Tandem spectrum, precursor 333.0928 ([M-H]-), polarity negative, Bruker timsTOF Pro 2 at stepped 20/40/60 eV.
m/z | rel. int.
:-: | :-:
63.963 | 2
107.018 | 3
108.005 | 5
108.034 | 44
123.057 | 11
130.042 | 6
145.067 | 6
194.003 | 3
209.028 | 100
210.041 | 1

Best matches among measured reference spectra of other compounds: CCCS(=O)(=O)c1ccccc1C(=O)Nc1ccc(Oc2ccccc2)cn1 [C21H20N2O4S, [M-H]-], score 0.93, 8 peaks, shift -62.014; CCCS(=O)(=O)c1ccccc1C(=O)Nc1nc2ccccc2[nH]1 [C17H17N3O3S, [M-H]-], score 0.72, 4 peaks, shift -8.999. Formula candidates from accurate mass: C8H14F4N6O4 (-3.6 ppm), C16H18N2O4S (+4.0 ppm), C19H14F4O (+6.0 ppm), C11H19ClN6O2S (+6.6 ppm), C17H19FN2S2 (+8.1 ppm); 88 CHNOPSFCl formulas within 10 ppm. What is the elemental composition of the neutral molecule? C16H18N2O4S. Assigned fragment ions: 209.028 C10H9O3S-, 123.057 C6H7N2O-, 108.034 C5H4N2O-, 108.005 C6H4S-. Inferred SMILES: CCCS(=O)(=O)c1ccccc1C(=O)Nc1ccc(OC)nc1.
